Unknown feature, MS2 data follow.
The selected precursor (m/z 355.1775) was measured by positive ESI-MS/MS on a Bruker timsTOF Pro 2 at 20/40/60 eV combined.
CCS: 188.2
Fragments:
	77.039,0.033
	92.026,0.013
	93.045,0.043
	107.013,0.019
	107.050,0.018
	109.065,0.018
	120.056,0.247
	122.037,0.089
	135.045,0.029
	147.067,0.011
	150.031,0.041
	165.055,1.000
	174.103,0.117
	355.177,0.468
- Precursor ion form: [M+H]+
- Neutral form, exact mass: 354.1692
- Formula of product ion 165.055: C9H9O3+
- Key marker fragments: 135.045 = methylenedioxybenzyl or methoxybenzoyl, 77.039 = phenyl
- Elemental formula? C19H22N4O3
- Structure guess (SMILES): COc1ccc(C(=O)NC(c2nnc3ccccn23)C(C)C)c(OC)c1
